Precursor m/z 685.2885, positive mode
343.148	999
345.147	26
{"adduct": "[2M+H]+", "formula": "C19H22N2O2S", "instrument": "Bruker timsTOF Pro 2", "collision_energy": "20 eV", "ccs": "246.6"}
